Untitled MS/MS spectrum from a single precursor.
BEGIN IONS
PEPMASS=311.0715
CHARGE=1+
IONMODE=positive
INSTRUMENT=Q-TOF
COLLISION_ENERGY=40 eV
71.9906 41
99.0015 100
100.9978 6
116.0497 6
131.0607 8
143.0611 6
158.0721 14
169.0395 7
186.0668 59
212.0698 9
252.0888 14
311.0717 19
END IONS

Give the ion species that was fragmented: [M+H]+. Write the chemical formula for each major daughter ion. 212.0698 C11H8N4O+; 99.0015 C3H3N2S+. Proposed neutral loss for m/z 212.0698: C3H3N2S. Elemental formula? C14H10N6OS. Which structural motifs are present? benzene ring; pyrazole; pyrimidine. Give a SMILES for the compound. O=c1c2cnn(-c3ccccc3)c2ncn1Cc1cnsn1.
